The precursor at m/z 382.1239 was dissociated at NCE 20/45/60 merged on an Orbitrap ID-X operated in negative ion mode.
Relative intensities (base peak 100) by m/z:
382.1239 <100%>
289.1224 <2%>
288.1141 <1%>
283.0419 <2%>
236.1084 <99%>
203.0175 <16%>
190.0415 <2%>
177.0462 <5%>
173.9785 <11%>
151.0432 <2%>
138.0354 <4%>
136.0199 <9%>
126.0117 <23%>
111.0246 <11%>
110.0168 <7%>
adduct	[M-H]-
neutral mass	383.1315
precursor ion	C17H21FN3O4S-
fragments	111.0246 C6H4FO-
formula	C17H22FN3O4S
rdbe	8
groups	aniline nitrogen, sulfonamide, benzene ring, pyrazole, aryl fluoride
smiles	CCOc1ccc(S(=O)(=O)Nc2cnn(CC3CCOCC3)c2)cc1F
